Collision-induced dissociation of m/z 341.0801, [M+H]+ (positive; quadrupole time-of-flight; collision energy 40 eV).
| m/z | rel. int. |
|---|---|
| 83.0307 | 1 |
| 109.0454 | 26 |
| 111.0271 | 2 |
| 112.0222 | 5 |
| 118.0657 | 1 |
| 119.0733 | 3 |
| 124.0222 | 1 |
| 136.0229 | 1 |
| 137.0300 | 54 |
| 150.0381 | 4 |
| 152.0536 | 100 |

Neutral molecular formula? C15H17FN2O2S2
Structure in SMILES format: n1c(C)csc1C1(NS(=O)(=O)Cc2ccccc2F)CCC1
